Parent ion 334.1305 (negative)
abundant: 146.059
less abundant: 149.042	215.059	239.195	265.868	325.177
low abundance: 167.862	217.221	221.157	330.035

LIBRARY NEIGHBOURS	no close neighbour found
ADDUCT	[M-H]-
CANDIDATE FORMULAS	C12H24F3NO4S (-0.1 ppm), C18H17N5O2 (-1.3 ppm), C10H19ClFN9O (-2.2 ppm), C17H22ClN3O2 (-6.8 ppm), C12H19F2N5O4 (-8.2 ppm); 46 CHNOPSFCl formulas within 10 ppm
FORMULA	C18H17N5O2
SMILES	NC(=O)C(Cc1ccccc1)NC(=O)c1cccc(-n2cncn2)c1
INSTRUMENT	Bruker timsTOF Pro 2
COLLISION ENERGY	20 eV
CCS	199.1
